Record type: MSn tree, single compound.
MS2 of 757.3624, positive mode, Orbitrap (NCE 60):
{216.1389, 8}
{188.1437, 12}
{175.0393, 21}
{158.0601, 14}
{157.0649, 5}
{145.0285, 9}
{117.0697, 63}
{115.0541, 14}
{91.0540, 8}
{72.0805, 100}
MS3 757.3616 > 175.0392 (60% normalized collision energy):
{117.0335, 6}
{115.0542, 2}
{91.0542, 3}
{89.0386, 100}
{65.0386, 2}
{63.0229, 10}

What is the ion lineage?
C42H53N4O7S+ -(C32H46N4O4S)-> C10H7O3+
{"adduct": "[M+H]+", "formula": "C42H52N4O7S", "smiles": "COc1ccc2cc(S(=O)(=O)NC(CC(=O)NC(Cc3ccc(CN4C(C)CCCC4C)cc3)C(=O)N(C)C(C)C)c3ccc4c(c3)OCO4)ccc2c1"}
